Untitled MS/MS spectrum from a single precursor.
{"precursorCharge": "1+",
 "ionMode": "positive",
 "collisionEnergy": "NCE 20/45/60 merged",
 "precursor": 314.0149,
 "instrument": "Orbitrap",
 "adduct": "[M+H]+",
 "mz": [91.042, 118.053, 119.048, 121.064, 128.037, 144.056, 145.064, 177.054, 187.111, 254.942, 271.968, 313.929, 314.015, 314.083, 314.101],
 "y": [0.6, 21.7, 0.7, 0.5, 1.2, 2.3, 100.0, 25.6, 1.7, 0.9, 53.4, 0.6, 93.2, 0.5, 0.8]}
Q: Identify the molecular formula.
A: C11H12IN3
Q: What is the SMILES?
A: CC(C)Nc1ncnc2ccc(I)cc12
